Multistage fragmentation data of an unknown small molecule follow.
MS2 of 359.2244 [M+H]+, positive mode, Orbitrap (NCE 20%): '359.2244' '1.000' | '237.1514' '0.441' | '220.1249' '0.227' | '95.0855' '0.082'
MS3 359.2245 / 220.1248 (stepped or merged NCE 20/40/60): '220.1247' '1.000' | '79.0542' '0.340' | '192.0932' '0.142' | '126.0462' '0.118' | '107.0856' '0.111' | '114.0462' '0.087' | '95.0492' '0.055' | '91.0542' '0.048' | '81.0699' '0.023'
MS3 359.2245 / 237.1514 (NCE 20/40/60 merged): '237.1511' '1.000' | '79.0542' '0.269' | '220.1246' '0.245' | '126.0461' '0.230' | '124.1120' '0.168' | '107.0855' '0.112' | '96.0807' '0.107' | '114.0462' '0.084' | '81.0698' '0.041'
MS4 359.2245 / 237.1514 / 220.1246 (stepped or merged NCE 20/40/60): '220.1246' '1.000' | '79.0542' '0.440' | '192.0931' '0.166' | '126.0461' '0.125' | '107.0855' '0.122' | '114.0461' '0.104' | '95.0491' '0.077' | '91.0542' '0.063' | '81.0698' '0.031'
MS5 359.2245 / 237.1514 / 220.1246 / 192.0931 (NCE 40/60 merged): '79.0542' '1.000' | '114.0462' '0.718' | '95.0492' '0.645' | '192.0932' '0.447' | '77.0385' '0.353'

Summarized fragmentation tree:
C20H28FN4O+, minus C8H13NO gives C12H15FN3+
C20H28FN4O+, minus C8H10O gives C12H18FN4+, minus H3N gives C12H15FN3+, minus C2H4 gives C10H11FN3+
- Elemental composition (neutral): C20H27FN4O
- Report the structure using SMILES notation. C12CCCC1(NC(=O)C1CC3CCCC31)CCCN2c1cc(F)ncn1
